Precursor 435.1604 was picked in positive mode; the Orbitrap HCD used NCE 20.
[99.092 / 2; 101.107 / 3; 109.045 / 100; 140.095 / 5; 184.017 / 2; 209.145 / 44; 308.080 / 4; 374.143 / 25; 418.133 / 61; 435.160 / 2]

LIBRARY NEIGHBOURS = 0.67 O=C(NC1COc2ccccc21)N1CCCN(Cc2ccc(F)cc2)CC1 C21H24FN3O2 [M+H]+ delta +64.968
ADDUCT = [M+H]+
NEUTRAL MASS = 434.1521
CANDIDATE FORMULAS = C21H24ClFN4O3 (+2.4 ppm), C12H29ClFN8O2PS (-3.0 ppm), C16H29F2O9P (+3.2 ppm), C16H25Cl2FN8O (+4.3 ppm), C17H30Cl2F2N2O4 (-4.5 ppm); 107 CHNOPSFCl formulas within 5 ppm
FORMULA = C21H24ClFN4O3
FRAGMENTS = 418.133 C21H22ClFN3O3+, 374.143 C20H22ClFN3O+, 209.145 C12H18FN2+, 140.095 C7H12N2O+, 109.045 C7H6F+
DIAGNOSTIC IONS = 109.045 = fluorobenzyl
SMILES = C(N)(=O)Nc1cc(Cl)ccc1OCC(=O)N1CCN(Cc2ccc(F)cc2)CC1C
